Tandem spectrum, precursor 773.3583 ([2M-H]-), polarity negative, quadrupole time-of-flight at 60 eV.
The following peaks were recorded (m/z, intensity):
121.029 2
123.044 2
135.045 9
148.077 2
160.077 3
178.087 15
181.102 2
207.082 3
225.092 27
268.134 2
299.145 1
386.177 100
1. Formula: C25H25NO3
2. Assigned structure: O=C(CC(c1ccccc1)c1ccccc1)N1CCOC(c2cccc(O)c2)C1
3. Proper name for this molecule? 1-[2-(3-hydroxyphenyl)morpholin-4-yl]-3,3-diphenylpropan-1-one
